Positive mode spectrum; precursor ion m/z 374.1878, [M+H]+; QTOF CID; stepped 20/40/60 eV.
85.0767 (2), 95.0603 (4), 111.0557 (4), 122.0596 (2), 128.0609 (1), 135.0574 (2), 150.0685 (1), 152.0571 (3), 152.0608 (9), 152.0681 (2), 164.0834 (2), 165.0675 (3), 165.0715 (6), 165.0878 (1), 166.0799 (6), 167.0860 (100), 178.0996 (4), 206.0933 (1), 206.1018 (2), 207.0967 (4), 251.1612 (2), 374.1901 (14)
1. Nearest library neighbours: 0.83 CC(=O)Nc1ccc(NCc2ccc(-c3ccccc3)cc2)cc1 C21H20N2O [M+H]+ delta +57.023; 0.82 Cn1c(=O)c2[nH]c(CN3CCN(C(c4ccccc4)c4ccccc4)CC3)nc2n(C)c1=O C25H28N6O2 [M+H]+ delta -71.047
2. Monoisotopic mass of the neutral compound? 373.1790
3. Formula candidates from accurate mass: C12H28FN5O5S (+2.7 ppm), C16H28F4NO2P (+3.1 ppm), C23H23N3O2 (+4.0 ppm), C15H27N5O4S (+5.8 ppm), C17H34Cl2FNS (+8.6 ppm); 70 CHNOPSFCl formulas within 10 ppm
4. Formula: C23H23N3O2
5. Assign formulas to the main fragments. 167.0860 C13H11+, 166.0799 C13H10+, 165.0715 C13H9+, 111.0557 C5H7N2O+, 95.0603 C5H7N2+
6. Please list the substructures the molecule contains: amide; tertiary amine; benzene ring; pyridine; piperazine
7. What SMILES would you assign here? O=C(c1ccc(O)nc1)N1CCN(C(c2ccccc2)c2ccccc2)CC1
